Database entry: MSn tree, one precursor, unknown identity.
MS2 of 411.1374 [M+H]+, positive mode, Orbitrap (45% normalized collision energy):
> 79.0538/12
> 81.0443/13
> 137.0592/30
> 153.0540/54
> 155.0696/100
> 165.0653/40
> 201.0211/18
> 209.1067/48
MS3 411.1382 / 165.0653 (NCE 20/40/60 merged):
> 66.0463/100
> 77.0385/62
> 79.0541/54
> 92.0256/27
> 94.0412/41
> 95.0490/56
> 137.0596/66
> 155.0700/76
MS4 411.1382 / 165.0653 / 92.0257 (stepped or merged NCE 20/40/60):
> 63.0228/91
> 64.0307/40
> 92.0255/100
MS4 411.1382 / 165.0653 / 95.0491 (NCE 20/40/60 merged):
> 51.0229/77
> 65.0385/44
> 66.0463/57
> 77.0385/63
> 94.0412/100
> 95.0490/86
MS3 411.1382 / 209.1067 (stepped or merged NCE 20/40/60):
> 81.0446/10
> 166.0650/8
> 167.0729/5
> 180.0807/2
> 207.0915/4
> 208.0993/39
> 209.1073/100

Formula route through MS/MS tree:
C22H23N2O4S+, minus C8H10O4S gives C14H13N2+
Question: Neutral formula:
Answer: C22H22N2O4S
Question: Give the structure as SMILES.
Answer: N1=C(Cc2cccc3ccccc23)N(S(=O)(=O)c2ccc(OC)c(OC)c2)CC1
